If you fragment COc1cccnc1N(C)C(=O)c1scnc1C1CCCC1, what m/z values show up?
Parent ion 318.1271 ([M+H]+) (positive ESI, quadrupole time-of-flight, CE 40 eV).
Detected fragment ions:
[78.035, 23] (C5H4N+) / [108.045, 11] (C6H6NO+) / [119.050, 14] / [124.064, 11] (C6H8N2O+) / [139.087, 20] (C7H11N2O+) / [152.054, 15] (C8H10NS+) / [162.038, 15] (C9H8NS+) / [165.066, 18] (C8H9N2O2+) / [180.048, 13] (C9H10NOS+) / [191.082, 26]
[213.103, 11] / [214.111, 17] / [229.134, 17] / [241.098, 13] / [242.106, 24] / [257.129, 100]
Ion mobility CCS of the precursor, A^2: 170.8
